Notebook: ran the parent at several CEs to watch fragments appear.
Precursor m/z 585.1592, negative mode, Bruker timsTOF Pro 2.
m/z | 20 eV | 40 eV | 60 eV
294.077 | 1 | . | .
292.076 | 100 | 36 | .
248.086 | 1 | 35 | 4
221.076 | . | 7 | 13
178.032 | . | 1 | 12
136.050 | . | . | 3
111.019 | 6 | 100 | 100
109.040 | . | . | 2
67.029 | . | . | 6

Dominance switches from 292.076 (C13H14N3O3S-) to 111.019 (C4H3N2O2-) across the collision energy range.
{"adduct": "[2M-H]-", "fragments": "292.076 C13H14N3O3S-, 111.019 C4H3N2O2-", "formula": "C13H15N3O3S", "smiles": "CCc1ccc(C(=O)NCCn2cnc(C(=O)O)c2)s1"}
